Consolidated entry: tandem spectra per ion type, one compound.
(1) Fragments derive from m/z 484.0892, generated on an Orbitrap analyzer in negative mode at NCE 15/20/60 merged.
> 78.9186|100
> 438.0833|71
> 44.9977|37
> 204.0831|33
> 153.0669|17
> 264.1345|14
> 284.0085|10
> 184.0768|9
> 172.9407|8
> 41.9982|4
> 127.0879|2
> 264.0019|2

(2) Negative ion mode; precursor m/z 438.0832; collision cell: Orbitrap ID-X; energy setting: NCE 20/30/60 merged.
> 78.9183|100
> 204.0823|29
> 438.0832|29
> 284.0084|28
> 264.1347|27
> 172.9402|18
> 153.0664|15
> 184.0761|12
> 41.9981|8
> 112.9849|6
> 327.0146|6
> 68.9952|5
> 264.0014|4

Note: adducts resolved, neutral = 439.0910 from 484.0892 as [M+HCOO]-; 439.0905 from 438.0832 as [M-H]-.
What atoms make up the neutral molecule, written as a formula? C19H23BrFN3O3. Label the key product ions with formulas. from the [M+HCOO]- precursor, 438.0833 C19H22BrFN3O3-; 264.1345 C13H18N3O3-; 204.0831 C12H11FNO-; 153.0669 C7H9N2O2-; 78.9186 Br-. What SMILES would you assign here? CC1CCNC(=O)C1NC(=O)C1CCCCN1C(=O)c1ccc(Br)c(F)c1.
